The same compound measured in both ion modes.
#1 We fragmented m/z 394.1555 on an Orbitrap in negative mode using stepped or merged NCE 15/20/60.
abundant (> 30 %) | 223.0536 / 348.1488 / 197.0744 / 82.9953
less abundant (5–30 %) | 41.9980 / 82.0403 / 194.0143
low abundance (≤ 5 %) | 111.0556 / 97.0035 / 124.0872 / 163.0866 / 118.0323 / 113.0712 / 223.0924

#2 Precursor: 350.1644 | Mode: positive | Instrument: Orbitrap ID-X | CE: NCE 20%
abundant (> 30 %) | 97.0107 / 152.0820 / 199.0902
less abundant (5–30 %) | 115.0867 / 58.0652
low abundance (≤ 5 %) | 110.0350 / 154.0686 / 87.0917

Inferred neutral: 349.1573 from 394.1555 as [M+HCOO]-; 349.1571 from 350.1644 as [M+H]+
1. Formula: C16H23N5O2S
2. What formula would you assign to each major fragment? from the [M+H]+ precursor, 199.0902 C9H15N2OS+, 152.0820 C7H10N3O+, 115.0867 C5H11N2O+, 97.0107 C5H5S+, 58.0652 C3H8N+
3. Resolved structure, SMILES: CCCn1nccc1NC(=O)NC(CC)C(=O)NCc1cccs1
